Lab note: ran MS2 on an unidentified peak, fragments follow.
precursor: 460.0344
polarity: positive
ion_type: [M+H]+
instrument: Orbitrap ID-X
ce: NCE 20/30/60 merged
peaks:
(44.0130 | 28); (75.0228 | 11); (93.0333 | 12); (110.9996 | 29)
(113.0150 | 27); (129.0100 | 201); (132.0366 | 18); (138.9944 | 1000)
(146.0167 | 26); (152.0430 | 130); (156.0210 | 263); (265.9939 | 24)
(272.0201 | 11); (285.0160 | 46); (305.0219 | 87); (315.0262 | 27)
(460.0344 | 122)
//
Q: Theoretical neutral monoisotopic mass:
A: 459.0277
Q: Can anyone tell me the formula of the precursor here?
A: C18H12Cl2F4N5O+
Q: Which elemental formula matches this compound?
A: C18H11Cl2F4N5O
Q: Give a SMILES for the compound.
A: O=C(NC(=Nc1cc(C(F)(F)F)[nH]n1)Nc1cc(F)cc(Cl)c1)c1cccc(Cl)c1
Q: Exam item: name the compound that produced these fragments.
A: Parimifasor
